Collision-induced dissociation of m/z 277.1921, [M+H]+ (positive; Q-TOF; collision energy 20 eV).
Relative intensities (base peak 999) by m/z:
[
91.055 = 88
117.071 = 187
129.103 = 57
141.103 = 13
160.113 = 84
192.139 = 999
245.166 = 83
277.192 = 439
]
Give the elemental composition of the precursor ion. C16H25N2O2+
Assigned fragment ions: 192.139 C12H18NO+; 117.071 C9H9+; 91.055 C7H7+
Suggest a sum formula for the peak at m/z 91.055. C7H7+
Signature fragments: 91.055 = benzyl/tropylium
What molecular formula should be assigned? C16H24N2O2
Unsaturation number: 6
Which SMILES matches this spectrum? O=C(CN(C)C(COC)Cc1ccccc1)NC1CC1
